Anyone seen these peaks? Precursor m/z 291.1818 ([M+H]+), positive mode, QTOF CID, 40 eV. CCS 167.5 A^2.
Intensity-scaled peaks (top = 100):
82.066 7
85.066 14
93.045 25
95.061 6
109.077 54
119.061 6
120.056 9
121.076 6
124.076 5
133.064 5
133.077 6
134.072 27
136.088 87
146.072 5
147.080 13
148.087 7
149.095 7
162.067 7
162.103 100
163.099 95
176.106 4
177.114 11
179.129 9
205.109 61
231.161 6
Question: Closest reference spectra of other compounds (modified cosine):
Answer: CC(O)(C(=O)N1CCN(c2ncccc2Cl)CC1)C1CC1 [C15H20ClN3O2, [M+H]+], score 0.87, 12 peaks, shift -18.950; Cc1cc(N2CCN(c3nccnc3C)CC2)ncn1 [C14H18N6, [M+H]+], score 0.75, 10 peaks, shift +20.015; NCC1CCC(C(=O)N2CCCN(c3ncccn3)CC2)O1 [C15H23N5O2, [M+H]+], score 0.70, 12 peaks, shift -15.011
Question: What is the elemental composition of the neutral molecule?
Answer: C15H22N4O2
Question: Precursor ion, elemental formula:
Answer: C15H23N4O2+
Question: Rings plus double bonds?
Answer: 7
Question: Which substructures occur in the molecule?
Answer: amide, methoxy, piperazine
Question: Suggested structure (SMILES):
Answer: COC(C(=O)N1CCN(c2nccnc2C)CC1)C1CC1
